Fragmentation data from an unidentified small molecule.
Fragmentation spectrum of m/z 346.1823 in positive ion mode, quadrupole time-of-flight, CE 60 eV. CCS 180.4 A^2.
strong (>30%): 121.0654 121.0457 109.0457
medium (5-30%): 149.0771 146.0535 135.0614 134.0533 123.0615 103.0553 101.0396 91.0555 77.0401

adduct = [M+H]+
formula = C20H24FNO3
smiles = COc1ccc(OC)c(CNC2(c3ccc(F)cc3)CCOCC2)c1
